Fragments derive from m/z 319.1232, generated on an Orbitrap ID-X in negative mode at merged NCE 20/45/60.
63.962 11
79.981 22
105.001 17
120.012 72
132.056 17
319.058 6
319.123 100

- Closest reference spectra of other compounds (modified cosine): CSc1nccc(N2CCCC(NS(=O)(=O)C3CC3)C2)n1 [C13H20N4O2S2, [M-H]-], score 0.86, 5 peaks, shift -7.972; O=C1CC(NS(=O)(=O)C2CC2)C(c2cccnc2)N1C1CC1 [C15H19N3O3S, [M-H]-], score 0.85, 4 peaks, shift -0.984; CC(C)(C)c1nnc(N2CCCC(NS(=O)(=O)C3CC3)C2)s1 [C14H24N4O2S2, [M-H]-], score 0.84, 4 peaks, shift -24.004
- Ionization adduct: [M-H]-
- Elemental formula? C15H20N4O2S
- Which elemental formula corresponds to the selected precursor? C15H19N4O2S-
- Groups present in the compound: nitrile, sulfonamide, pyridine, piperidine
- Substance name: N-[1-(3-cyano-6-methylpyridin-2-yl)piperidin-3-yl]cyclopropanesulfonamide
- Which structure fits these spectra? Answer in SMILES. Cc1ccc(C#N)c(N2CCCC(NS(=O)(=O)C3CC3)C2)n1
